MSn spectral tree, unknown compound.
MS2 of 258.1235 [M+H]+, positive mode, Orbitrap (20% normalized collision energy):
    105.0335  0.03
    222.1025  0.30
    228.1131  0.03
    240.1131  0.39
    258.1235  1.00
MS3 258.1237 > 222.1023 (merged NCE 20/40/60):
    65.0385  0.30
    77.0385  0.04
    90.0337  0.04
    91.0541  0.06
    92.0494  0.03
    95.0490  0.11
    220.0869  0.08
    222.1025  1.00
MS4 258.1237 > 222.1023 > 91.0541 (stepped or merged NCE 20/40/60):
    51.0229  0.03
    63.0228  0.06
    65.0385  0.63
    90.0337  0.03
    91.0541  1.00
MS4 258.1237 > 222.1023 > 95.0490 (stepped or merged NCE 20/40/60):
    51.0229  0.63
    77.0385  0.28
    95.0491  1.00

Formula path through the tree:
C14H16N3O2+ -(H4O2)-> C14H12N3+
1. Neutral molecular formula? C14H15N3O2
2. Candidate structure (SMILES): O=C(Nc1cc(C2CCCO2)n[nH]1)c1ccccc1
